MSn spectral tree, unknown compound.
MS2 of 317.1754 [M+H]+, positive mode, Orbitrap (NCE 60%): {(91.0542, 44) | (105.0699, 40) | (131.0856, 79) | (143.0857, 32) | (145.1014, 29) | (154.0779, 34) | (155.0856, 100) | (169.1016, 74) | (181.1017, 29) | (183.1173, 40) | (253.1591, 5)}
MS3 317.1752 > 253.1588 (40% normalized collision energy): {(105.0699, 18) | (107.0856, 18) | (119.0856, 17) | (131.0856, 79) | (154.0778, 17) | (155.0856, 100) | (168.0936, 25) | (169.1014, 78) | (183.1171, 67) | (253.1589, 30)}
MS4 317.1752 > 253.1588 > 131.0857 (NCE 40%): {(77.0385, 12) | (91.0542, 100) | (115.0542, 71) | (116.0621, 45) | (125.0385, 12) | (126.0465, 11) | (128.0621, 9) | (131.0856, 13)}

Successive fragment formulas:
C19H25O4+ -(CH4O3)-> C18H21O+ -(C8H10O)-> C10H11+
Q: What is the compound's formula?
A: C19H24O4
Q: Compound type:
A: Organic acids and derivatives > Carboxylic acids and derivatives > Dicarboxylic acids and derivatives
Q: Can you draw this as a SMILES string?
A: C=CC1(C)C=C2C(=O)OC(=O)C3=C(CCCC3(C)C)C2(O)CC1
Q: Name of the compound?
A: 11a-Hydroxy-4,4,9-trimethyl-9-vinyl-1,2,3,4,9,10,11,11a-octahydrodibenzo[c,e]oxepine-5,7-dione
